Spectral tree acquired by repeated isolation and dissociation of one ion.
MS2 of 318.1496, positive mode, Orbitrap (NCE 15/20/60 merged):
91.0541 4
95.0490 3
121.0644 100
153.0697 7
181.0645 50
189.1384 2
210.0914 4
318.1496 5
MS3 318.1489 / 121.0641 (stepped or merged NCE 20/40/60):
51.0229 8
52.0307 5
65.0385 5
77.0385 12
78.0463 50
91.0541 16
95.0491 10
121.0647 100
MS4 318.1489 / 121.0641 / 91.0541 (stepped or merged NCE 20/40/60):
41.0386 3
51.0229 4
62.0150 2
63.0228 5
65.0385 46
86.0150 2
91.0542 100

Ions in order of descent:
C21H20NO2+, minus C13H11NO gives C8H9O+, minus CH2O gives C7H7+
Q: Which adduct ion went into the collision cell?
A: [M+H]+
Q: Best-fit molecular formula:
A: C21H19NO2
Q: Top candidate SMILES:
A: COc1ccc(CNC(=O)c2ccccc2-c2ccccc2)cc1
Q: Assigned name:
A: N-(4-methoxybenzyl)[1,1'-biphenyl]-2-carboxamide
